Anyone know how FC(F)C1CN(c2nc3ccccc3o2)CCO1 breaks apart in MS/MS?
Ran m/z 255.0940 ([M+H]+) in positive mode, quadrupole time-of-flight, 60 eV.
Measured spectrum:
Abundant, 30-100%	77.039 [C3H6FO+], 90.034 [C6H4N+], 93.034, 133.053, 134.051, 145.040 [C8H5N2O+], 147.056, 171.056 [C10H7N2O+]
